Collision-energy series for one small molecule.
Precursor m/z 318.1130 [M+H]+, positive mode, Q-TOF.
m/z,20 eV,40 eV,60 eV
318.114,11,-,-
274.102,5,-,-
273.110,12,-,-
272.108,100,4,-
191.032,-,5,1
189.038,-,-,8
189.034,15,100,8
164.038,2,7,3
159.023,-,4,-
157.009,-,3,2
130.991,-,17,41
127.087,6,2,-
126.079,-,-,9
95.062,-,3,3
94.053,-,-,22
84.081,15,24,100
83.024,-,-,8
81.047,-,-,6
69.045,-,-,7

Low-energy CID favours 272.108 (C11H18N3O3S+), whereas high-energy CID favours 84.081 (C5H10N+).
Q: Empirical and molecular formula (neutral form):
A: C12H19N3O5S
Q: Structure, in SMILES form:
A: COCCn1cc(S(=O)(=O)N2CCCCC2C(=O)O)cn1
